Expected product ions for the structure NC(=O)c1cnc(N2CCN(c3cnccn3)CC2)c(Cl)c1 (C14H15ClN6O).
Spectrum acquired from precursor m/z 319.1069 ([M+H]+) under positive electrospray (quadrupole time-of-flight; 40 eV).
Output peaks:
- ≤ 5 %: 82.0529 [C4H6N2+] 119.0624 111.9923 161.0748 162.0633 118.0542 145.0422 81.0447 [C4H5N2+] 121.0505
- 5–30 %: 181.0173 [C8H6ClN2O+] 302.0814 [C14H13ClN5O+] 95.0612 [C5H7N2+] 149.0827 [C7H9N4+] 238.1093 [C13H12N5+] 155.0365 [C7H8ClN2+] 224.0585 [C10H11ClN3O+]
- > 30 %: 198.0437 [C8H9ClN3O+] 148.0879 153.0230 [C7H6ClN2+] 122.0720 [C6H8N3+]
